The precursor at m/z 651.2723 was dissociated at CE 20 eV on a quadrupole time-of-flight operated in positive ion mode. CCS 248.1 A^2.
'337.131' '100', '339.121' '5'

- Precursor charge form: [2M+Na]+
- Neutral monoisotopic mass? 314.1413
- Give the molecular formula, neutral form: C13H22N4O3S
- Count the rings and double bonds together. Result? 5
